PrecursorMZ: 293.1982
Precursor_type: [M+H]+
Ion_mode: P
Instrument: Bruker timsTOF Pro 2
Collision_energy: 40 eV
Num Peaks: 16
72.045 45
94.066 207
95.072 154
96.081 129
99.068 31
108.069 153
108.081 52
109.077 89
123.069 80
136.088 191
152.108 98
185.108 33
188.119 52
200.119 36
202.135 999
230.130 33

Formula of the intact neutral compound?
C15H24N4O2
Compound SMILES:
Cc1cc(CN2CCCC(O)(CC(=O)N(C)C)C2)ncn1
